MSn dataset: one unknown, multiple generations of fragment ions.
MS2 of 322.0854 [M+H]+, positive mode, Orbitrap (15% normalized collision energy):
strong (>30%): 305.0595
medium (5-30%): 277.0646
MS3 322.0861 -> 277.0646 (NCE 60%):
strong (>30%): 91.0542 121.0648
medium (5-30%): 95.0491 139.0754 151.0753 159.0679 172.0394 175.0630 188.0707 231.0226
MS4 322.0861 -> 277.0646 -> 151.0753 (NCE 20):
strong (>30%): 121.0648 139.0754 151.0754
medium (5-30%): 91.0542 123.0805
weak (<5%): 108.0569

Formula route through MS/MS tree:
C14H16N3O4S+ -(CH3NO)-> C13H13N2O3S+
Q: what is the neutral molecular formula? C14H15N3O4S. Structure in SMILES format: COc1ccc(OC)c(-c2cc(=O)[nH]c(=S)n2CC(N)=O)c1.
